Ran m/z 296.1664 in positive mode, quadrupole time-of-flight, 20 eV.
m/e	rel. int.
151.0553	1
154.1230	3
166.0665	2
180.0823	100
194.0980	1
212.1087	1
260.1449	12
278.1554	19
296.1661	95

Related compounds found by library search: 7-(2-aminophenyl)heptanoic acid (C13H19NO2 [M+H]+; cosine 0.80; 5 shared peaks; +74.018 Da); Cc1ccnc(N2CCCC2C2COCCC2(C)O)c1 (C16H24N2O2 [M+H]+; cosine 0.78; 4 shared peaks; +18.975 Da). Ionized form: [M+H]+. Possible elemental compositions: C11H26ClN5S (-2.1 ppm), C16H22FNO3 (+2.5 ppm), C13H27Cl2N3 (+3.1 ppm); 18 CHNOPSFCl formulas within 10 ppm. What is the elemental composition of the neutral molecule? C16H22FNO3. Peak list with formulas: 278.1554 C16H21FNO2+, 260.1449 C16H19FNO+, 180.0823 C10H11FNO+, 154.1230 C9H16NO+. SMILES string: OC(CN1CCOc2cccc(F)c2C1)C1(O)CCCC1. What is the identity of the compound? 1-[2-(6-fluoro-2,3,4,5-tetrahydro-1,4-benzoxazepin-4-yl)-1-hydroxyethyl]cyclopentan-1-ol.
